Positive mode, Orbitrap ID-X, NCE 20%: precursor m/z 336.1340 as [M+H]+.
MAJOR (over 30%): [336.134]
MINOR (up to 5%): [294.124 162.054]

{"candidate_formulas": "C17H19F2N3S (-0.2 ppm), C19H17N3O3 (-0.8 ppm), C14H26ClN3S2 (+3.2 ppm); 26 CHNOPSFCl formulas within 5 ppm", "formula": "C19H17N3O3", "smiles": "CC(=O)Nc1ccc(C(=O)NCc2cncc(-c3ccco3)c2)cc1"}
